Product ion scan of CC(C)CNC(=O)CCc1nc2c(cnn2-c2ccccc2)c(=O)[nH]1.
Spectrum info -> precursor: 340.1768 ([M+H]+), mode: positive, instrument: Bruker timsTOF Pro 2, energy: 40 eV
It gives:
119.0609 24
158.0724 57
169.0401 44
186.0669 148
196.0874 61
198.0669 51
209.0580 25
221.0829 29 C13H9N4+
224.0827 21 C13H10N3O+
239.0934 999 C13H11N4O+
249.0775 88 C14H9N4O+
266.1033 24 C14H12N5O+
267.0882 546 C14H11N4O2+
